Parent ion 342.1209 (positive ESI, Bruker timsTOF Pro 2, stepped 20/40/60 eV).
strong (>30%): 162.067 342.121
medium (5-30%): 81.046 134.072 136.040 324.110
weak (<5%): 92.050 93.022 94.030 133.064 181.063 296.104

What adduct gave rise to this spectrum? [M+H]+
What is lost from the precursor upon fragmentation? H2O (water) to 324.110
Candidate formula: C16H15N5O4
What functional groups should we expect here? ester, amide, methoxy, pyridine, furan
Canonical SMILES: COC(=O)c1ccc(C(=O)NCCc2nnc(-c3ccco3)[nH]2)nc1
